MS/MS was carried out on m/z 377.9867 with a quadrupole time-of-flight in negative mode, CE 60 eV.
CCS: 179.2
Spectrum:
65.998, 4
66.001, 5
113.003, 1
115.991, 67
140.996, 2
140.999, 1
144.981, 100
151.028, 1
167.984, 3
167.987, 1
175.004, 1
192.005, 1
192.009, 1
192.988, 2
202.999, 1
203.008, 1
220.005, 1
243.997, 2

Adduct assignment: [M-H]-
Molecular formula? C13H9Cl2F2N3O4
Precursor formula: C13H8Cl2F2N3O4-
Which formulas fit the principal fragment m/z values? 144.981 C4H2ClN2O2-
What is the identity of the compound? 2-(5-chloro-2,4-dioxo-1,2,3,4-tetrahydropyrimidin-1-yl)-N-[3-chloro-4-(difluoromethoxy)phenyl]acetamide
Canonical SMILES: O=C(Cn1cc(Cl)c(=O)[nH]c1=O)Nc1ccc(OC(F)F)c(Cl)c1
